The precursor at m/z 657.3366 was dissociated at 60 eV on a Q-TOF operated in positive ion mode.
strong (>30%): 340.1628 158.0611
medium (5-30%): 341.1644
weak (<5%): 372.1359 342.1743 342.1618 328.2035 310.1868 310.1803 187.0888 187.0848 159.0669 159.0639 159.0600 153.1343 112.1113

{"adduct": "[2M+Na]+", "formula": "C17H23N3O3", "fragments": "340.1628 C17H23N3NaO3+; 158.0611 C10H8NO+", "smiles": "CCC1CN(C(=O)C2CC(=O)N(Cc3ccccn3)C2)CCO1", "name": "4-(2-ethylmorpholine-4-carbonyl)-1-[(pyridin-2-yl)methyl]pyrrolidin-2-one"}
